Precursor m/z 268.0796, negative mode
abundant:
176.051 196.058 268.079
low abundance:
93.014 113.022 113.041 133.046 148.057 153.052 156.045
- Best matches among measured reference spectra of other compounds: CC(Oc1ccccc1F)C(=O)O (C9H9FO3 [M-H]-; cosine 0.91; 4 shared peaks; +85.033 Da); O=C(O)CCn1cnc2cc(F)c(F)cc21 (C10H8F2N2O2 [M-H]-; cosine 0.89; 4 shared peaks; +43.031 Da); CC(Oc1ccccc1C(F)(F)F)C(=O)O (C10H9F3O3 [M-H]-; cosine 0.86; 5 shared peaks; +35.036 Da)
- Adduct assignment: [M-H]-
- Neutral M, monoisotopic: 269.0863
- Candidate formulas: C13H13F2NO3 (+2.0 ppm), C10H18Cl2FN3 (+2.6 ppm), C9H12FN7S (+3.7 ppm), C6H10F3N7O2 (+7.7 ppm); 22 CHNOPSFCl formulas within 10 ppm
- Formula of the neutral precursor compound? C13H13F2NO3
- Formula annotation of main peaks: 196.058 C10H8F2NO-, 176.051 C10H7FNO-
- Neutral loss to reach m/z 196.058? C3H4O2
- Proposed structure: O=C(O)CCNC(=O)C1CC1c1cc(F)ccc1F
- Instrument: Bruker timsTOF Pro 2
- Which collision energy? stepped 20/40/60 eV
- Collision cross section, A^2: 168.9
